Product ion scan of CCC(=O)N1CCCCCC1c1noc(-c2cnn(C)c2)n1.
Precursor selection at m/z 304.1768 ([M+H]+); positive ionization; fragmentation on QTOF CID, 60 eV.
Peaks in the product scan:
79.0540	3	C6H7+
81.0697	5	C6H9+
98.0966	100	C6H12N+
109.0401	19	C5H5N2O+
